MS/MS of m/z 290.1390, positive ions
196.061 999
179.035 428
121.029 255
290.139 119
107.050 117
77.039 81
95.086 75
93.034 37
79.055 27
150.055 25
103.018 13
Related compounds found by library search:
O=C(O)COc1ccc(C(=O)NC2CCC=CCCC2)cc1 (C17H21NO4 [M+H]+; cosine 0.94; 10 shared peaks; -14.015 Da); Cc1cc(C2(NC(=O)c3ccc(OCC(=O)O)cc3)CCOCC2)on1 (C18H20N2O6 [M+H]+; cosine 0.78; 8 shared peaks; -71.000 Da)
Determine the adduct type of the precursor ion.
[M+H]+
Neutral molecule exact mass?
289.1314
Provide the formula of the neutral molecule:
C16H19NO4
Groups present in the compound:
carboxylic acid; amide; benzene ring
Can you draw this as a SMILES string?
CC1(NC(=O)c2ccc(OCC(=O)O)cc2)CC=CCC1
MS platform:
Bruker timsTOF Pro 2
Collision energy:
20/40/60 eV combined
CCS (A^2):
170.7
